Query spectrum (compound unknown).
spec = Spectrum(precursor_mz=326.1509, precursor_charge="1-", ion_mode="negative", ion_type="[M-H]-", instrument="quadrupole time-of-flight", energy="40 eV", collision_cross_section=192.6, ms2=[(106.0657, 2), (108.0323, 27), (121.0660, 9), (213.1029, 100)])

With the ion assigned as [M-H]-, the free molecule has mass 326.1509 + 1.0073 = 327.1582.
Taking C18H21N3O3 from the 37 candidates at 10 ppm (-0.4 ppm error, RDBE 10).
Fragment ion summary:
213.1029 C13H13N2O-, loss of C5H7NO2
121.0660 C8H9O-, loss of C10H11N3O2
108.0323 C5H4N2O-, loss of C13H16NO2
Bond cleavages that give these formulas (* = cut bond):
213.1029 *Nc1cccnc1Oc1cccc(C)c1C
121.0660 *Oc1cccc(C)c1C
108.0323 *Nc1cccnc1O*
Taken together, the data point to CC(=O)NCCC(=O)Nc1cccnc1Oc1cccc(C)c1C (C18H21N3O3).
